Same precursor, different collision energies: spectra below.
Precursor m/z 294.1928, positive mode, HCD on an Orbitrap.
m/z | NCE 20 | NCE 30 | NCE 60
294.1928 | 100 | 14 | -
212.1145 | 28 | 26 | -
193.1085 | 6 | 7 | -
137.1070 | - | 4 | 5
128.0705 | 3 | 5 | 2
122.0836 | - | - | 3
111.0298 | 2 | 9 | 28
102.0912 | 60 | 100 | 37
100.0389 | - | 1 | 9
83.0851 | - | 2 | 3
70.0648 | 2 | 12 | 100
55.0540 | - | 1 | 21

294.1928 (C14H24N5O2+) rules the low-energy spectrum, and 70.0648 (C4H8N+) rules the high-energy one.
Give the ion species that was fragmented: [M+H]+
Formula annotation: C14H23N5O2
In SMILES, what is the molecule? COC1CCN(C(=O)Nc2ncn(C3CCCCC3)n2)C1
